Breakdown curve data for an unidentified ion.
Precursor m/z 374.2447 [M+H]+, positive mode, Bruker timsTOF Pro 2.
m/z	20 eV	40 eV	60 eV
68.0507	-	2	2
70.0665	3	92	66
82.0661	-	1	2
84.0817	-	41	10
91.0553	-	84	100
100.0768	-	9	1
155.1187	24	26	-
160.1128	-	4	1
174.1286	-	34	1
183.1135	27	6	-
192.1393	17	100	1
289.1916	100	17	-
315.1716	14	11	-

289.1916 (C17H25N2O2+) dominates at low energy and 91.0553 (C7H7+) at high energy.
Question: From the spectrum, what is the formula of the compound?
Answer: C21H31N3O3
Question: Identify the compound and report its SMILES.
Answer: CC(C)NC(=O)N1CCCC1C(=O)N1CCC(OCc2ccccc2)CC1
Question: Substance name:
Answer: (2S)-2-[4-(benzyloxy)piperidine-1-carbonyl]-N-(propan-2-yl)pyrrolidine-1-carboxamide
